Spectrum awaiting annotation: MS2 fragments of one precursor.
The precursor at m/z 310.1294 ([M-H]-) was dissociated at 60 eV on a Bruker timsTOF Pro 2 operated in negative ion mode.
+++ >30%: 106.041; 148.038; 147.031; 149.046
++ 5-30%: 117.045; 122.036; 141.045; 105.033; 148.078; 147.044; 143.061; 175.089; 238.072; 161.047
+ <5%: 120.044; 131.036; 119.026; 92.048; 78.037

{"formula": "C16H17N5O2", "groups": "amide; aniline nitrogen; benzene ring; pyrimidine", "smiles": "CCNC(=O)c1ccc(CNc2ncnc3onc(C)c23)cc1", "name": "N-ethyl-4-[({3-methyl-[1,2]oxazolo[5,4-d]pyrimidin-4-yl}amino)methyl]benzamide"}
